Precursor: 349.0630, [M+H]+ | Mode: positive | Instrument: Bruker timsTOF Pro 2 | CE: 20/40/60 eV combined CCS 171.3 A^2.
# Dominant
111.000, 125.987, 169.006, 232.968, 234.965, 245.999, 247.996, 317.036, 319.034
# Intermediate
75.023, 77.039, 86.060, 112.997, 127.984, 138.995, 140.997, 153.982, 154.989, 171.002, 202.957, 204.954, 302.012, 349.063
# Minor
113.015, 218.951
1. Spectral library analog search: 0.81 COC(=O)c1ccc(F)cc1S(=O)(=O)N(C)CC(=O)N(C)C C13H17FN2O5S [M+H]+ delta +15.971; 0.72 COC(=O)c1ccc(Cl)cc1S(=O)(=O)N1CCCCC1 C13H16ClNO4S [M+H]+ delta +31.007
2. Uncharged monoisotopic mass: 348.0547
3. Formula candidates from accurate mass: C13H17ClN2O5S (+3.0 ppm), C15H8N8OS (+4.4 ppm), C22H8N2O3 (+6.4 ppm), C9H10ClF5N6O (+9.3 ppm); 132 CHNOPSFCl formulas within 10 ppm
4. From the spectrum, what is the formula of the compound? C13H17ClN2O5S
5. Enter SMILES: COC(=O)c1ccc(Cl)cc1S(=O)(=O)N(C)CC(=O)N(C)C
